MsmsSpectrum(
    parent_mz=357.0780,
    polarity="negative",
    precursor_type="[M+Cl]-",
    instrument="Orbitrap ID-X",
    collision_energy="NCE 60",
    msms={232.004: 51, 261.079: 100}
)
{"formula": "C16H19ClN2O3", "name": "METHYL 8-CHLORO-4-[(3-METHYLBUTYL)AMINO]-2-OXO-1,2-DIHYDROQUINOLINE-3-CARBOXYLATE", "smiles": "COC(=O)c1c(NCCC(C)C)c2cccc(Cl)c2[nH]c1=O"}
